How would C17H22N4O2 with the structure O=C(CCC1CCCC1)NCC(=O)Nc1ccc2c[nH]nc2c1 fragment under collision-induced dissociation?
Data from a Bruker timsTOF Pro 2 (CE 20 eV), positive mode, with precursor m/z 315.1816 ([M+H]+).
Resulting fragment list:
+++, 30-100%	134.072 [C7H8N3+]
++, 5-30%	191.093 [C9H11N4O+]	154.123 [C9H16NO+]	182.118 [C10H16NO2+]	125.096 [C8H13O+]
+, 0-5%	107.086 [C8H11+]
